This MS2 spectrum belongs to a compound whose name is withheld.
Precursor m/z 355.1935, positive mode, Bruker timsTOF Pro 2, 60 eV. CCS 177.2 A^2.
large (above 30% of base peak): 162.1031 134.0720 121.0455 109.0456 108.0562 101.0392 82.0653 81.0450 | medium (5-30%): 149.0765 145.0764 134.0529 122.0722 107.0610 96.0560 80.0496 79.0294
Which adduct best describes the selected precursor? [M+H]+. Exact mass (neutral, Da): 354.1856. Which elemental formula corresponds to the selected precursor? C20H24FN4O+. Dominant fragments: 162.1031 C9H12N3+, 149.0765 C10H10F+, 145.0764 C9H9N2+, 121.0455 C8H6F+, 109.0456 C7H6F+, 82.0653 C5H8N+, 81.0450 C4H5N2+, 79.0294 C4H3N2+. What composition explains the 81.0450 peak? C4H5N2+. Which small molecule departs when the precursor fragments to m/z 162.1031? C11H12FNO. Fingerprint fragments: 109.0456 = fluorobenzyl. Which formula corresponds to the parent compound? C20H23FN4O. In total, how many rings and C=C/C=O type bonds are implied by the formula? 11. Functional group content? amide, aniline nitrogen, benzene ring, piperidine, aryl fluoride. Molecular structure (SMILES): O=C(NCC1(c2ccc(F)cc2)CC1)C1CCN(c2cnccn2)CC1.
